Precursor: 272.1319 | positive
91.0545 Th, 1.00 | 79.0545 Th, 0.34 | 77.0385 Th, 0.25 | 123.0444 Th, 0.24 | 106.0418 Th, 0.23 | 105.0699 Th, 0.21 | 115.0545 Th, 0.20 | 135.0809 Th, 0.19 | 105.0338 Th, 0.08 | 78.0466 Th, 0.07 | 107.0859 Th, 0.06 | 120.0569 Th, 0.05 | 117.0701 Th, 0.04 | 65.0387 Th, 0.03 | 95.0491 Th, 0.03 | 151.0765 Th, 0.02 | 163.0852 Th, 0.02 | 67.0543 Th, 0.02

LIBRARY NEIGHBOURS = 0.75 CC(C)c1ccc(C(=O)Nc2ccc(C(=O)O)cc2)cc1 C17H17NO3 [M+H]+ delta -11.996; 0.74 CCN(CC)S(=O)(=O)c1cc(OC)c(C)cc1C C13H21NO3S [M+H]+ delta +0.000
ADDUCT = [M+H]+
FORMULA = C13H21NO3S
FRAGMENTS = 91.0545 C7H7+, 79.0545 C6H7+, 77.0385 C6H5+
DIAGNOSTIC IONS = 77.0385 = phenyl
NAME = 4-ethoxy-3-methyl-N-(2-methylpropyl)benzene-1-sulfonamide
SMILES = CCOc1ccc(S(=O)(=O)NCC(C)C)cc1C
INSTRUMENT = Bruker timsTOF Pro 2
COLLISION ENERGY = 40 eV
CCS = 165.0
